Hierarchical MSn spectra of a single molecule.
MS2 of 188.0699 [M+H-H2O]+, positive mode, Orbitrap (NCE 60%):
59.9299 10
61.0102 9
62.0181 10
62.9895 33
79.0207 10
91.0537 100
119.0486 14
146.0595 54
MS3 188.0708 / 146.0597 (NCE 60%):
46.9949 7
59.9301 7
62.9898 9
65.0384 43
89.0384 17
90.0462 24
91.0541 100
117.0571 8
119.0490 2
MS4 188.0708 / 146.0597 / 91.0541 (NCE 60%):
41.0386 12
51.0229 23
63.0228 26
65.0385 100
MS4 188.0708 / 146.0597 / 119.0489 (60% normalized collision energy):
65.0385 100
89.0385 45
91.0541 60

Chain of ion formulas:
C11H10NO2+, minus C2H2O gives C9H8NO+, minus C2HNO gives C7H7+
C11H10NO2+, minus C2H2O gives C9H8NO+, minus CHN gives C8H7O+
formula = C11H11NO3
class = Isoindoles and derivatives
smiles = O=C(O)CCN1Cc2ccccc2C1=O
